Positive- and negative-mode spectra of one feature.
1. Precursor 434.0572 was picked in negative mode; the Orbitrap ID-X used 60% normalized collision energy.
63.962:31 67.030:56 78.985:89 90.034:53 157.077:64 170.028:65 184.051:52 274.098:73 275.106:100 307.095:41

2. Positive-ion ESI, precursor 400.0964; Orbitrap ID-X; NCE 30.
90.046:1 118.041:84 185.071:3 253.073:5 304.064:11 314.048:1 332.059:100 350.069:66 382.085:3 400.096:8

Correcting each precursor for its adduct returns 399.0878 from 434.0572 as [M+Cl]-; 399.0891 from 400.0964 as [M+H]+.
Elemental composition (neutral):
C19H17N3O5S
Major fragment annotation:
from the [M+H]+ precursor, 382.085 C19H16N3O4S+; 332.059 C16H14NO5S+; 304.064 C15H14NO4S+; 253.073 C15H11NO3+; 118.041 C8H6O+
In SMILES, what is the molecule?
CS(=O)(=O)c1cc(NC(=O)c2ccc(Cn3cccn3)cc2)cc(C(=O)O)c1
